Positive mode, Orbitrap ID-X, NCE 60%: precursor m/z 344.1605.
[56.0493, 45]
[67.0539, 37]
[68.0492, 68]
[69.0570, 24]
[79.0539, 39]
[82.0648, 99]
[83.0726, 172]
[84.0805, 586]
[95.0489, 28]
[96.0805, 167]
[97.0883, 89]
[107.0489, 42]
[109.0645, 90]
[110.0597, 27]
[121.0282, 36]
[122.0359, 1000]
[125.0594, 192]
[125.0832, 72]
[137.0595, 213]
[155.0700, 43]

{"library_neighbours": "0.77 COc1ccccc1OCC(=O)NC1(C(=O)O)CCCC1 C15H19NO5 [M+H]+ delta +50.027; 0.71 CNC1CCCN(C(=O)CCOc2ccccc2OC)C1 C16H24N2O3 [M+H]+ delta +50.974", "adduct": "[M+H]+", "candidate_formulas": "C18H21N3O4 (+0.1 ppm), C18H27ClFNS (-1.3 ppm), C12H30N3O2PS2 (+4.4 ppm); 26 CHNOPSFCl formulas within 5 ppm", "formula": "C18H21N3O4", "precursor_ion": "C18H22N3O4+", "smiles": "COc1ccccc1OCC(=O)N1CCCC(Oc2ncccn2)C1"}
